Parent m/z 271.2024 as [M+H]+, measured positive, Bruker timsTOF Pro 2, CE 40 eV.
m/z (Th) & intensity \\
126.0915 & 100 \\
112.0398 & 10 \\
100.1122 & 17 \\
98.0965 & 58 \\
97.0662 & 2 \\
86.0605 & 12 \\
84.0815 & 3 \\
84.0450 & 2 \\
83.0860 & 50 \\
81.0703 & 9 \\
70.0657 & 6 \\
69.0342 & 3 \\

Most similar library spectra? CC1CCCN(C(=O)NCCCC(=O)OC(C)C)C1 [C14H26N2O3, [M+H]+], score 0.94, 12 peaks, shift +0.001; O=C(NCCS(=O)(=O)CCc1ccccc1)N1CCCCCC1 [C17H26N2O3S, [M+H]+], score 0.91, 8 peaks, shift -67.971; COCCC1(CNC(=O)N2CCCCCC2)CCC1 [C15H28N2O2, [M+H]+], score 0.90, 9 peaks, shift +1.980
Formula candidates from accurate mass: C14H26N2O3 (+2.9 ppm), C14H26F4 (-7.2 ppm), C7H23FN8O2 (+8.6 ppm); 4 CHNOPSFCl formulas within 10 ppm
So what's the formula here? C14H26N2O3
Degree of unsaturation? 3
Top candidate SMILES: CC(C)OC(=O)CCCNC(=O)N1CCCCCC1
Identified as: propan-2-yl 4-[(azepane-1-carbonyl)amino]butanoate
